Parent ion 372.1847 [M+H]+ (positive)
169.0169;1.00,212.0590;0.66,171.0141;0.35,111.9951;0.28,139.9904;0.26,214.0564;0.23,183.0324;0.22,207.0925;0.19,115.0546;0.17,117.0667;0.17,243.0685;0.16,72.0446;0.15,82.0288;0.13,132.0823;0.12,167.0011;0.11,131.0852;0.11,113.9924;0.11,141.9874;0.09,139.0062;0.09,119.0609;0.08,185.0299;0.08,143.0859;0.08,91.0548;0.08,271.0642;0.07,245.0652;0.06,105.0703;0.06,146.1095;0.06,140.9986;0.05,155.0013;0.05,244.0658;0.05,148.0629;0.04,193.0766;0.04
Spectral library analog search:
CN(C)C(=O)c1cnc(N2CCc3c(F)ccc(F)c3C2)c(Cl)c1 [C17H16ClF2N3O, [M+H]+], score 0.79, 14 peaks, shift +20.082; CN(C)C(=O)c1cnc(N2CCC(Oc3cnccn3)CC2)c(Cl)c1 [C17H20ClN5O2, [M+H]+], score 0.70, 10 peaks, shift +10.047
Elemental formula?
C21H26ClN3O
Q: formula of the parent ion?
C21H27ClN3O+
Connectivity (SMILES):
CN(C)C(=O)c1cnc(N2CCc3ccc(C(C)(C)C)cc3C2)c(Cl)c1
Name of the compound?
6-(7-tert-butyl-1,2,3,4-tetrahydroisoquinolin-2-yl)-5-chloro-N,N-dimethylpyridine-3-carboxamide
Instrument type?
Bruker timsTOF Pro 2
Energy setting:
60 eV
Collision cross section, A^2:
198.4
